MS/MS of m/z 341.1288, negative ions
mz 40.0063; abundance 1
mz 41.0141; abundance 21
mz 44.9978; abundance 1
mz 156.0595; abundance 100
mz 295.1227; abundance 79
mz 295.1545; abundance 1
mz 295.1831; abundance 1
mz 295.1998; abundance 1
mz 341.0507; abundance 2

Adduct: [M+HCOO]-
Formula: C13H20N4O2S
Fragments: 295.1227 C13H19N4O2S-; 156.0595 C6H10N3S-; 41.0141 CHN2-
Smiles: C(=O)(Nc1nc(C(C)(C)C)ns1)NC1C=CC(CO)C1
Instrument: Orbitrap ID-X
Collision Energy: NCE 15/20/60 merged
